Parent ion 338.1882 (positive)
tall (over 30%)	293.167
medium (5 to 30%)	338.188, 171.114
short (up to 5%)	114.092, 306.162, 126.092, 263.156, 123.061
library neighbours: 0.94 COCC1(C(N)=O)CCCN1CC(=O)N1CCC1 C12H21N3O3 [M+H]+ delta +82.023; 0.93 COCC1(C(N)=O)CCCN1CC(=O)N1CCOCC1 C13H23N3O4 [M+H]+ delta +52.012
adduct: [M+H]+
formula: C17H24FN3O3
smiles: COCC1(C(N)=O)CCCN1CC(=O)NCc1ccc(C)c(F)c1
instrument: Bruker timsTOF Pro 2
collision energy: 20 eV
ccs: 183.8
